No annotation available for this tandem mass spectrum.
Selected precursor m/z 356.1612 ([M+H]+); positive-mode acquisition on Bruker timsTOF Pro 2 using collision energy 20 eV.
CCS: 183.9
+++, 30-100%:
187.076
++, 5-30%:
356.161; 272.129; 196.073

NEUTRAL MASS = 355.1532
PRECURSOR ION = C19H22N3O4+
FRAGMENTS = 272.129 C16H18NO3+, 196.073 C8H10N3O3+, 187.076 C12H11O2+
FORMULA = C19H21N3O4
RDBE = 11
SMILES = c12c(C)ccc(C)c1oc(C(=O)N1CC(O)CC1c1nc(C)no1)c2C
